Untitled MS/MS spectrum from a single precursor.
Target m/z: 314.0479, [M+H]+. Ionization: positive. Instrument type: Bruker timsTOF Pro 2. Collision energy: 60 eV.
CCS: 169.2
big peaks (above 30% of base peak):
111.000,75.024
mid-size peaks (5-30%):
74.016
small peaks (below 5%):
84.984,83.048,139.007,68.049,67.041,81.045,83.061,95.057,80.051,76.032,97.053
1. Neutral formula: C11H12ClN5O2S
2. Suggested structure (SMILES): O=S(=O)(c1cccc(Cl)c1)N1CCC(c2nn[nH]n2)C1
3. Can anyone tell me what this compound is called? 5-[1-(3-chlorobenzenesulfonyl)pyrrolidin-3-yl]-2H-1,2,3,4-tetrazole
